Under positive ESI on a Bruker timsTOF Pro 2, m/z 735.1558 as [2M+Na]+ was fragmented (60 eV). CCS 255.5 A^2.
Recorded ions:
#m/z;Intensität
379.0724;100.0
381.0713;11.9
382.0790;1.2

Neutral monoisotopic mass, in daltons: 356.0831. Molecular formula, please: C18H16N2O4S. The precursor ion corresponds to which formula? C36H32N4NaO8S2+. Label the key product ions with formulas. 379.0724 C18H16N2NaO4S+.
